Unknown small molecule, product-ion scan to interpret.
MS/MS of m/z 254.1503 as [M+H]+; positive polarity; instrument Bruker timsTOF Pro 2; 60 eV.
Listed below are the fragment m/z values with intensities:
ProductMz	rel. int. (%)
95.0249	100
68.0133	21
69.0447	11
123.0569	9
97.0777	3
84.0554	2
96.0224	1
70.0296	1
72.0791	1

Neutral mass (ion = [M+H]+): 254.1503 - 1.0073 = 253.1430 Da.
Neutral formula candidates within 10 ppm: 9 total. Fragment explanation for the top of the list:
C12H19N3O3 +1.5 ppm, 100%
C9H20FN3O4 -3.0 ppm, 74%
C10H24NO4P -5.0 ppm, 76%
C11H24ClNO3 -5.7 ppm, 74%
Annotation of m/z 69.0447 as C3H5N2+ requires C12H19N3O3; C10H24NO4P cannot supply it.
Best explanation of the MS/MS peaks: C12H19N3O3 (+1.5 ppm, RDBE 5).
Going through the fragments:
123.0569 C6H7N2O+, loss of C6H13NO2
97.0777 C5H9N2+, loss of C7H11NO3
95.0249 C4H3N2O+, loss of C8H17NO2
69.0447 C3H5N2+, loss of C9H15NO3
Observed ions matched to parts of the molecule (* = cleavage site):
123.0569 *C(=O)c1cnn(CC)c1
97.0777 *c1cnn(CC)c1
95.0249 *C(=O)c1cnn(*)c1
69.0447 *c1cnn(*)c1
Final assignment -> 3-[(1-ethyl-1H-pyrazol-4-yl)formamido]-3-methylpentanoic acid, C12H19N3O3, CCn1cc(C(=O)NC(C)(CC)CC(=O)O)cn1
